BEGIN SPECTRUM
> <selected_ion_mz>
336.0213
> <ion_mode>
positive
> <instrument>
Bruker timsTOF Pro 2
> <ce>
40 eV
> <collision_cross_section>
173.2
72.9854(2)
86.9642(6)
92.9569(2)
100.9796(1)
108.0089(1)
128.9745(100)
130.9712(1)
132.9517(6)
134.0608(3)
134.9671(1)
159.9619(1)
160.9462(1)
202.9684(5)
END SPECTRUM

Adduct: [M+H]+
Neutral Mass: 335.0131
Formula: C14H10ClN3O3S
Precursor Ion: C14H11ClN3O3S+
Fragments: 128.9745 C5H2ClO2+
Smiles: COc1cccc(-c2nsc(NC(=O)c3ccoc3Cl)n2)c1
